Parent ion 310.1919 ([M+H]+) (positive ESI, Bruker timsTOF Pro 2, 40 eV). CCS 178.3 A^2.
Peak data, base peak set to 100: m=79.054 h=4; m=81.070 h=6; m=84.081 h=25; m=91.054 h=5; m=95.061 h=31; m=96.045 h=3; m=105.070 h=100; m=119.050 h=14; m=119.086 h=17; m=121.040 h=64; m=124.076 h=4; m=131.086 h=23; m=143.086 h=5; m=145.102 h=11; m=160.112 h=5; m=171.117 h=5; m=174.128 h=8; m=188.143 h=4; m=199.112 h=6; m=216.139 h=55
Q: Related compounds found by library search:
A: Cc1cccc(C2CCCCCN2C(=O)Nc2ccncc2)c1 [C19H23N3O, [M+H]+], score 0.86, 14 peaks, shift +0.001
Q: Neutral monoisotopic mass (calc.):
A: 309.1841
Q: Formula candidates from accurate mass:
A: C11H25ClFN7 (+0.7 ppm), C19H23N3O (+1.7 ppm), C13H25F2N3O3 (-5.7 ppm), C15H29ClFNO2 (-8.0 ppm); 16 CHNOPSFCl formulas within 10 ppm
Q: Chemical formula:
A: C19H23N3O
Q: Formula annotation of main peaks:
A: 216.139 C14H18NO+, 145.102 C11H13+, 131.086 C10H11+, 121.040 C6H5N2O+, 119.086 C9H11+, 105.070 C8H9+, 95.061 C5H7N2+, 84.081 C5H10N+
Q: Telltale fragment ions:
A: 84.081 = tetrahydropyridinium (piperidine type)
Q: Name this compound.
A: 3-methyl-2-(4-methylphenyl)-N-(pyridin-4-yl)piperidine-1-carboxamide
Q: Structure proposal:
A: Cc1ccc(C2C(C)CCCN2C(=O)Nc2ccncc2)cc1
